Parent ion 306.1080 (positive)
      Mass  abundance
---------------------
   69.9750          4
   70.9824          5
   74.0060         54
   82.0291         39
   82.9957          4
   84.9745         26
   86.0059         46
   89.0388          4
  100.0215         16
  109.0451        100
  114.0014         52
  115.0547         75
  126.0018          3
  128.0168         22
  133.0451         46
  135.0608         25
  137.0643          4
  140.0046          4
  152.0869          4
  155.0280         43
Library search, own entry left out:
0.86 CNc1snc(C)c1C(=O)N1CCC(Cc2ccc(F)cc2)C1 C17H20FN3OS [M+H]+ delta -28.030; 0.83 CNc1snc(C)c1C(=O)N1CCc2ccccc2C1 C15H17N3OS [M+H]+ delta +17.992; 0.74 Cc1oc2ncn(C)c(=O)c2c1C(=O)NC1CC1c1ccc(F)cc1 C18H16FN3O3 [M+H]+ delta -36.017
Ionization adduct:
[M+H]+
What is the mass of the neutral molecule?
305.0998
Formula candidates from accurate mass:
C15H16FN3OS (+3.0 ppm), C15H11N7O (-5.8 ppm), C18H15N3S (+6.7 ppm), C13H20ClNO5 (-7.5 ppm); 43 CHNOPSFCl formulas within 10 ppm
Predicted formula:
C15H16FN3OS
DBE:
9
SMILES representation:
CNc1snc(C)c1C(=O)NC1CC1c1cccc(F)c1
Name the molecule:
N-[2-(3-fluorophenyl)cyclopropyl]-3-methyl-5-(methylamino)-1,2-thiazole-4-carboxamide
Instrument:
Bruker timsTOF Pro 2
CE:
60 eV
Collision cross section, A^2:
177.4
